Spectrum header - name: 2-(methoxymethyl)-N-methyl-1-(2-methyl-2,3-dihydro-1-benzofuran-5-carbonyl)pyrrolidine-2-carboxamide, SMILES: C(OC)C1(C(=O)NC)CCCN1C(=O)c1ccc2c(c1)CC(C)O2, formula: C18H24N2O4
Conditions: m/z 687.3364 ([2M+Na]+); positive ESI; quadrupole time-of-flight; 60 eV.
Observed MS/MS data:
# high
355.164 [C18H24N2NaO4+]
# mid
315.170 [C18H23N2O3+]
# low
174.093 [C11H12NO+]
